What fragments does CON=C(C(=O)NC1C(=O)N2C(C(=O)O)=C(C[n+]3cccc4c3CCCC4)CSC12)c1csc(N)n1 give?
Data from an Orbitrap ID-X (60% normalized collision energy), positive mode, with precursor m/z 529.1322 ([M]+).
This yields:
80.049|5  85.011|9  97.011|10
112.022|17  124.022|4  125.004|46
126.012|16  134.096|100  139.032|8
140.017|16  140.999|8  167.028|8
